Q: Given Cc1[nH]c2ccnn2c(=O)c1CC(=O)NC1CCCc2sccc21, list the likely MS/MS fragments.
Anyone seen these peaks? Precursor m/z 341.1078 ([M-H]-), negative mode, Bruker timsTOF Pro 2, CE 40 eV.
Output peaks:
s (>30%): 160.052 [C8H6N3O-] / 188.047 [C9H6N3O2-] | m (5-30%): 132.048 / 162.068 [C8H8N3O-] / 341.108 [C17H17N4O2S-] | w (<5%): 106.066 / 108.020 / 134.062 / 187.039 [C9H5N3O2-] / 204.065 [C9H8N4O2-]
